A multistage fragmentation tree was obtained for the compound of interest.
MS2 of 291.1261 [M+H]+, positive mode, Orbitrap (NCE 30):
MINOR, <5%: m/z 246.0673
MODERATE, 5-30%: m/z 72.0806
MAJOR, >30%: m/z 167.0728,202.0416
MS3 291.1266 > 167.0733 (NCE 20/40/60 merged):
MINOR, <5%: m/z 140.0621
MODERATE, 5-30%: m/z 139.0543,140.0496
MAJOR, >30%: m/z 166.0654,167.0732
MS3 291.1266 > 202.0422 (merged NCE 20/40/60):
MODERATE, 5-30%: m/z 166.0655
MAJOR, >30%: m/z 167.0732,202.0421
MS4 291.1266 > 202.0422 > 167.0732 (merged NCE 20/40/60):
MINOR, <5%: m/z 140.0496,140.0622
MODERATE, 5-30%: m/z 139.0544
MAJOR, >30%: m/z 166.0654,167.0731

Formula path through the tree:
C16H20ClN2O+ -(C4H11ClNO)-> C12H9N+
C16H20ClN2O+ -(C4H11NO)-> C12H9ClN+ -(Cl)-> C12H9N+
1. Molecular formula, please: C16H19ClN2O
2. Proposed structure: CN(C)CCOC(c1ccc(Cl)cc1)c1ccccn1
3. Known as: carbinoxamine
